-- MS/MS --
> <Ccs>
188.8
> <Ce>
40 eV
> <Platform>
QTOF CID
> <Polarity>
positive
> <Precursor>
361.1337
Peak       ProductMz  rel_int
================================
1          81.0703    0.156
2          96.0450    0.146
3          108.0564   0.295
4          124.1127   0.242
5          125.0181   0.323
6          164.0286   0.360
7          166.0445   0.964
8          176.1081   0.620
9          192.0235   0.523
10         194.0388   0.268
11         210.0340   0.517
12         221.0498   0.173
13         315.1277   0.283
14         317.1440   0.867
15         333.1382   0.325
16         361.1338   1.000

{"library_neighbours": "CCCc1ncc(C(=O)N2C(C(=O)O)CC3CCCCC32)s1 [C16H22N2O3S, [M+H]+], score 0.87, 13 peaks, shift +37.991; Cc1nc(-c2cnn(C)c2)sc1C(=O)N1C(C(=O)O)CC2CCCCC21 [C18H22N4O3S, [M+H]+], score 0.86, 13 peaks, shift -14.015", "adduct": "[M+H]+", "candidate_formulas": "C17H17F5N2O (+0.9 ppm), C17H20N4O3S (+2.3 ppm), C16H25Cl2F3O (+8.2 ppm); 97 CHNOPSFCl formulas within 10 ppm", "formula": "C17H20N4O3S", "groups": "carboxylic acid, amide, pyrrolidine, pyrazole, thiazole", "name": "1-[2-(1-methyl-1H-pyrazol-4-yl)-1,3-thiazole-5-carbonyl]-octahydro-1H-indole-2-carboxylic acid", "smiles": "Cn1cc(-c2ncc(C(=O)N3C(C(=O)O)CC4CCCCC43)s2)cn1"}
